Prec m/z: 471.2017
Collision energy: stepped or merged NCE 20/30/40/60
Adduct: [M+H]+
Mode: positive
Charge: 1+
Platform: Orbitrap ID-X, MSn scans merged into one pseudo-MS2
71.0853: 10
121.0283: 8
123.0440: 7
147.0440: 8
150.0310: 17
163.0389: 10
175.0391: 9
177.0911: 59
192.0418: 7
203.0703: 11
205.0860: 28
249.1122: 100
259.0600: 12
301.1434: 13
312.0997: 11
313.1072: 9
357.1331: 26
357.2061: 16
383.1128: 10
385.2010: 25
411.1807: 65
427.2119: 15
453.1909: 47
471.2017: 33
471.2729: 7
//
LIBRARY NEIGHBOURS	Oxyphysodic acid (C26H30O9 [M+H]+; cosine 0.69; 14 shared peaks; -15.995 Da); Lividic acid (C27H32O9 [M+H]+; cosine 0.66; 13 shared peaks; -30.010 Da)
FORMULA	C26H30O8
PRECURSOR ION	C26H31O8+
FRAGMENTS	411.1807 C24H27O6+, 249.1122 C14H17O4+, 177.0911 C11H13O2+
NP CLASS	Polyketides; Aromatic polyketides; Depsidones
GROUPS	carboxylic acid, lactone, ketone, phenol, benzene ring
SMILES	C(C(=O)CCCCC)c1cc(O)cc2c1C(=O)Oc1cc(O)c(C(=O)O)c(CCCCC)c1O2
NAME	Physodic acid
MAIN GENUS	Hypogymnia
